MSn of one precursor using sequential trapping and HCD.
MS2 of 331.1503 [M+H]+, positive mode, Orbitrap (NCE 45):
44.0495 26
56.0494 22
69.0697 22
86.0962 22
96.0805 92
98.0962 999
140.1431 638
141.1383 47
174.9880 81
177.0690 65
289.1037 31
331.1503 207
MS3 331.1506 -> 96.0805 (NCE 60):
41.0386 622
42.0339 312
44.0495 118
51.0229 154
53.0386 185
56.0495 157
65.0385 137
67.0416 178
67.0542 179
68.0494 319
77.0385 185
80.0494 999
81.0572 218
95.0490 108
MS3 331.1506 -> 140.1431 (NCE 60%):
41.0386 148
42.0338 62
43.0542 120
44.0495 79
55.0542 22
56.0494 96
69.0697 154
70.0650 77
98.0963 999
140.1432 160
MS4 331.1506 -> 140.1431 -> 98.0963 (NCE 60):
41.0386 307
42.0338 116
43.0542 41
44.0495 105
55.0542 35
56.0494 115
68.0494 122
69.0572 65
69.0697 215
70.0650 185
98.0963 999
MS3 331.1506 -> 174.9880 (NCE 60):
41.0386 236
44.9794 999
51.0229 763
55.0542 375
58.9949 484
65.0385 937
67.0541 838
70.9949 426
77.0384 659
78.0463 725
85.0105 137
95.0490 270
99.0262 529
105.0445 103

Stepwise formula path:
C15H27N2O2S2+ -(C9H17NO2S2)-> C6H10N+
C15H27N2O2S2+ -(C6H9NO2S2)-> C9H18N+ -(C3H6)-> C6H12N+
C15H27N2O2S2+ -(C9H20N2)-> C6H7O2S2+
- Assigned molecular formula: C15H26N2O2S2
- Annotated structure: CCc1ccc(S(=O)(=O)NCC2CCN(C(C)C)CC2)s1
